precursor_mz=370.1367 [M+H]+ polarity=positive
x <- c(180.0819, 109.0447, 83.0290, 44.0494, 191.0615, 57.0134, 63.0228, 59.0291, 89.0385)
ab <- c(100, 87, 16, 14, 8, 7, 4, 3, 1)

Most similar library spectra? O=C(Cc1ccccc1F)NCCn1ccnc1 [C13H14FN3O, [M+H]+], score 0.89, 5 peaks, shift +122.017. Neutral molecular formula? C20H17F2N3O2. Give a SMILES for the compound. O=C(Cc1ccc(F)cc1)NCCOc1ccc(-c2ccc(F)cc2)nn1. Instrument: Orbitrap ID-X, MSn scans merged into one pseudo-MS2. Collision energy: stepped or merged NCE 15/20/40/60.
